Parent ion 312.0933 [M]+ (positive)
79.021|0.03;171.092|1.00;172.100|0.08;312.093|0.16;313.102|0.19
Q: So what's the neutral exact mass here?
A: 312.0932
Q: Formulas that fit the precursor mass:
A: C17H16N2O2S (+1.9 ppm), C8H16F4N2O6 (-1.9 ppm), C9H17F5N2O2S (+2.4 ppm), C16H18ClFO3 (+3.2 ppm); 28 CHNOPSFCl formulas within 5 ppm
Q: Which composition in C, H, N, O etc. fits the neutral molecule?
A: C17H16N2O2S
Q: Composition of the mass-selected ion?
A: C17H16N2O2S+
Q: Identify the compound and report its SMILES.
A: Nc1cccc2c1c1c(n2S(=O)(=O)c2ccccc2)CCC1
Q: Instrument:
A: Orbitrap ID-X
Q: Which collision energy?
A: 20% (normalized)
